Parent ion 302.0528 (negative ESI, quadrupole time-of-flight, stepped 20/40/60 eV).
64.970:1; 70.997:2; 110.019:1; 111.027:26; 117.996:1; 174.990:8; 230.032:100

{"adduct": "[M-H]-", "candidate_formulas": "C12H17NO4S2 (+0.6 ppm), C9H13ClF3N3O3 (+1.1 ppm), C8H10F5N5S (+7.8 ppm); 54 CHNOPSFCl formulas within 10 ppm", "formula": "C12H17NO4S2", "precursor_ion": "C12H16NO4S2-", "groups": "carboxylic acid; sulfonamide; thiophene", "name": "3-(N-cyclopropyl-3,5-dimethylthiophene-2-sulfonamido)propanoic acid", "smiles": "Cc1cc(C)c(S(=O)(=O)N(CCC(=O)O)C2CC2)s1"}
